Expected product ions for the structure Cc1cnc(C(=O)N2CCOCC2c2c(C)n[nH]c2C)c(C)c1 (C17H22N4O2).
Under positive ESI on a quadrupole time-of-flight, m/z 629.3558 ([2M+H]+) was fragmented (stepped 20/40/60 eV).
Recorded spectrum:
above 30% of base peak | 177.103 [C10H13N2O+] 315.182 [C17H23N4O2+]
5-30% | 106.065 [C7H8N+] 133.076 [C8H9N2+] 134.061 [C8H8NO+]
below 5% | 139.087 [C7H11N2O+]
